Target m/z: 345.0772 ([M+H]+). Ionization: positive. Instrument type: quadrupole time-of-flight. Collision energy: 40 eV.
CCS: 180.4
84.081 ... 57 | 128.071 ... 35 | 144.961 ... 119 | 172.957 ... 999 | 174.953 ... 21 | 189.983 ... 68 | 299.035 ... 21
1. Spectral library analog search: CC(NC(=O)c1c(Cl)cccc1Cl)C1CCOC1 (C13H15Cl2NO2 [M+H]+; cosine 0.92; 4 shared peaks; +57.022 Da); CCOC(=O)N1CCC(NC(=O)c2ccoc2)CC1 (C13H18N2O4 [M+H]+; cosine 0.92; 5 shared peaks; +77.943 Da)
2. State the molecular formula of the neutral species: C15H18Cl2N2O3
3. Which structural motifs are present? amide; carbamate; benzene ring; piperidine; aryl chloride
4. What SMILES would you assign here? C1CN(C(=O)OCC)CCC1NC(=O)c1ccc(Cl)c(Cl)c1
5. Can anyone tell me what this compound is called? ethyl 4-(3,4-dichlorobenzamido)piperidine-1-carboxylate
